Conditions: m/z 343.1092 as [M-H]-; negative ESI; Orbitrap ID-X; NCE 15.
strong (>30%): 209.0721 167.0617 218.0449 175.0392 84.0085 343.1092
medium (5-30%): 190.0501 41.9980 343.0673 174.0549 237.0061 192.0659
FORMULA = C18H17FN2O4
SMILES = O=C(NCc1ccc(F)cc1)NCC(O)c1ccc(-c2ccco2)o1
